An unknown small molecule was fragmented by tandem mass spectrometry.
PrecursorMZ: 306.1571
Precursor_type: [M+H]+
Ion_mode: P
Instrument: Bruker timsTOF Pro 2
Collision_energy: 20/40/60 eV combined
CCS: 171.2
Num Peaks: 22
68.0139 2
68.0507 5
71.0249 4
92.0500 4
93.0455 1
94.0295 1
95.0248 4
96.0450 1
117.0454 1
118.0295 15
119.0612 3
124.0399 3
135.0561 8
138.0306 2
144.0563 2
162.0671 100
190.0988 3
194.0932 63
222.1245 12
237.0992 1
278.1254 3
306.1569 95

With [M+H]+ as the ion type, we get M = 306.1571 - 1.0073 = 305.1498.
How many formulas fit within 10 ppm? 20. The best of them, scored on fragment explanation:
C14H19N5O3 +3.4 ppm, 100%
C12H16FN9 -4.7 ppm, 64%
C14H19F4N3 -5.5 ppm, 61%
C19H19N3O -9.8 ppm, 65%
Checked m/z 194.0932 again - fits C9H12N3O2+ under C14H19N5O3, nothing fits under C19H19N3O.
Of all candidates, C14H19N5O3 explains the product ions best (+3.4 ppm, RDBE 8).
Assign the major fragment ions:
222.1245 C11H16N3O2+, loss of C3H4N2O
194.0932 C9H12N3O2+, loss of C5H8N2O
162.0671 C8H8N3O+, loss of C6H12N2O2
135.0561 C7H7N2O+, loss of C7H13N3O2
118.0295 C7H4NO+, loss of C7H16N4O2
Annotated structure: 4-ethoxy-6-[(2R,4S)-4-methoxy-2-(5-methyl-1,3,4-oxadiazol-2-yl)pyrrolidin-1-yl]pyrimidine (C14H19N5O3), O(CC)c1cc(N2CC(OC)CC2c2nnc(C)o2)ncn1
